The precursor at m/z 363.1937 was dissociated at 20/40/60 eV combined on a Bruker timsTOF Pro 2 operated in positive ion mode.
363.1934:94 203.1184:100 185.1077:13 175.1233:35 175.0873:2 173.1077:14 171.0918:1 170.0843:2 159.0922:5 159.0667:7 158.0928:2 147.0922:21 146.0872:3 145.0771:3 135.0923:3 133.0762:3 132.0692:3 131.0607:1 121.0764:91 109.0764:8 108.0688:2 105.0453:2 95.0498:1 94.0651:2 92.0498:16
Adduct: [M+H]+
Formula: C20H22N6O
Fragments: 203.1184 C12H15N2O+, 185.1077 C12H13N2+, 175.1233 C11H15N2+, 173.1077 C11H13N2+, 147.0922 C9H11N2+, 121.0764 C7H9N2+, 109.0764 C6H9N2+, 92.0498 C6H6N+
Rdbe: 13
Groups: amide; benzene ring; pyridine; piperidine
Smiles: Cc1ccc(N2CCC(C(=O)Nc3ccc(-n4nccn4)cc3)CC2)nc1
